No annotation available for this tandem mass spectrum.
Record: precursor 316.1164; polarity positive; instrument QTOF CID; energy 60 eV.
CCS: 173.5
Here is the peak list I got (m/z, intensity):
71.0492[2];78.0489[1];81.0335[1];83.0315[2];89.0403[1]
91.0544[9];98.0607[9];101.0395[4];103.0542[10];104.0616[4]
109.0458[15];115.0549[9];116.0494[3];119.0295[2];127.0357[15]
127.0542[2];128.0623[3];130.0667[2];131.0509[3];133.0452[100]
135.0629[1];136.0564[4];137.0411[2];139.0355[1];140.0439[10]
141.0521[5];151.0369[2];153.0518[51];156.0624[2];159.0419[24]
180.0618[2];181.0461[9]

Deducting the [M+H]+ adduct from the precursor gives 316.1164 - 1.0073 = 315.1091 Da.
Mass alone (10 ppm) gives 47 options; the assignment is C15H16F3NO3, error +2.8 ppm, RDBE 7.
Assigned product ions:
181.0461 C10H7F2O+, loss of C5H10FNO2
159.0419 C8H6F3+, loss of C7H11NO3
133.0452 C9H6F+, loss of C6H11F2NO3
127.0357 C7H5F2+, loss of C8H12FNO3
104.0616 C8H8+, loss of C7H9F3NO3
103.0542 C8H7+, loss of C7H10F3NO3
98.0607 C5H8NO+, loss of C10H9F3O2
91.0544 C7H7+, loss of C8H10F3NO3; benzyl/tropylium
Fragments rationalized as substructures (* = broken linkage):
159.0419 *Cc1cccc(C(F)(F)F)c1
104.0616 *CCc1cccc(*)c1
103.0542 *CCc1cccc(*)c1
91.0544 *Cc1cccc(*)c1
Identity: (1s,3s)-3-{3-[3-(trifluoromethyl)phenyl]propanamido}cyclobutane-1-carboxylic acid, C15H16F3NO3, structure C(Cc1cccc(C(F)(F)F)c1)C(=O)NC1CC(C(=O)O)C1.
